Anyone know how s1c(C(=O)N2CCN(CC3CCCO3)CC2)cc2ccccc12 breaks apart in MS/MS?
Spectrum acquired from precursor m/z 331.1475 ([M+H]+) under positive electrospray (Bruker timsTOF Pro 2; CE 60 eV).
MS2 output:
89.039:53%,133.011:80%,161.006:100%
CCS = 185.5
